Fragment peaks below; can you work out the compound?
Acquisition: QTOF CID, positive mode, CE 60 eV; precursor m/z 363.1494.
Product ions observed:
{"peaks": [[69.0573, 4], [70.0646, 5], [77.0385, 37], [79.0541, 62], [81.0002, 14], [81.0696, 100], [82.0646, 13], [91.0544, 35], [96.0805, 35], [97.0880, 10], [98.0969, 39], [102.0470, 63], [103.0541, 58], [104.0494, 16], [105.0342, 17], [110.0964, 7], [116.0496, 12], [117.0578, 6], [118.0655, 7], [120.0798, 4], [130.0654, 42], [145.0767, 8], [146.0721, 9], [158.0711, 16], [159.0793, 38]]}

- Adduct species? [M+H]+
- What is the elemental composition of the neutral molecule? C17H22N4O3S
- Can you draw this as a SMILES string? CS(=O)(=O)C1CCCCC1NC(=O)Cn1cc(-c2ccccc2)nn1
- Give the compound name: N-[(1R,2R)-2-methanesulfonylcyclohexyl]-2-(4-phenyl-1H-1,2,3-triazol-1-yl)acetamide
